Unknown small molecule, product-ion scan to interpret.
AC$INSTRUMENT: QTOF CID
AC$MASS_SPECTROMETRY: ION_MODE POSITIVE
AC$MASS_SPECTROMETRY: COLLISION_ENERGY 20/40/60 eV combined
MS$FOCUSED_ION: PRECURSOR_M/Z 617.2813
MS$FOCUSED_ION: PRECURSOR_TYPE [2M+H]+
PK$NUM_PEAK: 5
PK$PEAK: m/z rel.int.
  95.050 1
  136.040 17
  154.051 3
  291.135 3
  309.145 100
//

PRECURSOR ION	C30H41N4O10+
FRAGMENTS	309.145 C15H21N2O5+, 154.051 C7H8NO3+, 136.040 C7H6NO2+
FORMULA	C15H20N2O5
RDBE	7
GROUPS	carboxylic acid; amide; pyridine
SMILES	Cn1cc(C(=O)NCC(C(=O)O)C2CCOCC2)ccc1=O
